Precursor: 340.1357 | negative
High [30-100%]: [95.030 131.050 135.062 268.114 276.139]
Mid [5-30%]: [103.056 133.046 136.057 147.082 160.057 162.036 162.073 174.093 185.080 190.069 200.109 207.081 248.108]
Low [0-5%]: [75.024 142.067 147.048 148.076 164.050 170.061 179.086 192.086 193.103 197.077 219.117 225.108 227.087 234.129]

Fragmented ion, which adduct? [M-H]-. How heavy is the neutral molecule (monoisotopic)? 341.1427. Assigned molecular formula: C20H20FNO3. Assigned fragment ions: 268.114 C17H15FNO-; 135.062 C9H8F-; 95.030 C6H4F-. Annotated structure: O=C(O)c1ccc(CCC(=O)N2CCCC2c2cccc(F)c2)cc1. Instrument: Bruker timsTOF Pro 2. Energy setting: 40 eV. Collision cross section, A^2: 186.0.
